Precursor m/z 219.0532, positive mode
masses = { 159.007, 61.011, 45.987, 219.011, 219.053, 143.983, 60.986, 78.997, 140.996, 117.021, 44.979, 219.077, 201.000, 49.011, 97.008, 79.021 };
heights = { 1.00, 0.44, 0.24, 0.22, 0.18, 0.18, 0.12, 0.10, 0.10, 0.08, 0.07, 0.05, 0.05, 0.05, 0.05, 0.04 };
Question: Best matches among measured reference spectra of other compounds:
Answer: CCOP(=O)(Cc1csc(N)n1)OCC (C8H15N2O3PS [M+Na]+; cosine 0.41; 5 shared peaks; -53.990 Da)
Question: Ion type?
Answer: [M]+
Question: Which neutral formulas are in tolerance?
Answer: C6H12F3NO2S (-1.5 ppm), C8H10FNO5 (-2.5 ppm), C11H9NO4 (+2.7 ppm), C12H5N5 (-3.4 ppm); 5 CHNOPSFCl formulas within 5 ppm
Question: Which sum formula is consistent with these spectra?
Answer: C11H9NO4
Question: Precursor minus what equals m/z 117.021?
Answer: C4H6O3
Question: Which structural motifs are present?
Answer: carboxylic acid; benzene ring; indole
Question: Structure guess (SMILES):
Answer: c1c2c(cc3[nH]c(C(=O)O)cc13)OCCO2
Question: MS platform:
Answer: Orbitrap ID-X, MSn scans merged into one pseudo-MS2
Question: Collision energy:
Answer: NCE 20/30/40/60 merged
